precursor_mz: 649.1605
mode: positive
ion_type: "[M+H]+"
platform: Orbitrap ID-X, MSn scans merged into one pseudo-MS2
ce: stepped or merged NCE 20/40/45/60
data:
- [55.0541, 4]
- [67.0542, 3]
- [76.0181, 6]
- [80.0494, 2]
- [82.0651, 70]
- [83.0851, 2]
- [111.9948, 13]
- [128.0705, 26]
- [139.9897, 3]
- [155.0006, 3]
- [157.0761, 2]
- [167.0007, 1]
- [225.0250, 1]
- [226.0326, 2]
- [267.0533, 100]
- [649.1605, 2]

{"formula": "C29H34Cl2N6O3S2", "name": "Avatrombopag", "smiles": "O=C(Nc1nc(-c2cc(Cl)cs2)c(N2CCN(C3CCCCC3)CC2)s1)c1cnc(N2CCC(C(=O)O)CC2)c(Cl)c1"}
